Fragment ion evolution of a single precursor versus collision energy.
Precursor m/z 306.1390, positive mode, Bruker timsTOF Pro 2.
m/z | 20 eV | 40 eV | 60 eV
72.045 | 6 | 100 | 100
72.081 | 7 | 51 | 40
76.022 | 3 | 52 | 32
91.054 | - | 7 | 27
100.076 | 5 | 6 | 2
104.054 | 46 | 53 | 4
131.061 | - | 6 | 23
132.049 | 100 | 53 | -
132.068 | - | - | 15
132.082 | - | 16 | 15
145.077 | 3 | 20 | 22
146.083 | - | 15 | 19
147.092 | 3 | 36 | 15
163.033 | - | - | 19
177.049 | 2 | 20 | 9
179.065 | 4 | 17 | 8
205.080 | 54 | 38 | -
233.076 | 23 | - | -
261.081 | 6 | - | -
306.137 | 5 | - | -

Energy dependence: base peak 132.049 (C5H10NOS+) at low CE -> 72.045 (C3H6NO+) at high CE.
1. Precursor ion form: [M+H]+
2. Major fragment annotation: 132.049 C5H10NOS+, 104.054 C4H10NS+, 91.054 C7H7+, 72.081 C4H10N+, 72.045 C3H6NO+
3. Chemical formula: C14H19N5OS
4. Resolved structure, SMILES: Cc1cccc(C)c1-n1nnnc1SC(C)C(=O)N(C)C
